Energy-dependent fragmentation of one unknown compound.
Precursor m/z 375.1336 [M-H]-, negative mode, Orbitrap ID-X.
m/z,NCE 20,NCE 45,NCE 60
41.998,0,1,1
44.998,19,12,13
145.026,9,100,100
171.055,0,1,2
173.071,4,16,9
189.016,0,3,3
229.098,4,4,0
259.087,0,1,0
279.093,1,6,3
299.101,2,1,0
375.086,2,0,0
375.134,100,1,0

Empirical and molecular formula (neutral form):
C20H19F3N2O2
Structural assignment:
CCC(=O)N1CCCc2ccc(NC(=O)c3ccccc3C(F)(F)F)cc21
Known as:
N-(1-propanoyl-1,2,3,4-tetrahydroquinolin-7-yl)-2-(trifluoromethyl)benzamide
